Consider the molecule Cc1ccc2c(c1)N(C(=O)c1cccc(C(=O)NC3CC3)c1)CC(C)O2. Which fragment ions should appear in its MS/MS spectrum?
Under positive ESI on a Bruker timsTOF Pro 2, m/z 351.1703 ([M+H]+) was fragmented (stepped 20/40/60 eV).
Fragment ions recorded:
strong (>30%): 294.114
medium (5-30%): 105.034 133.030 188.072 226.087 266.118 351.171
weak (<5%): 104.026 115.055 152.062 153.070 180.082 181.066 196.076 208.077 264.103
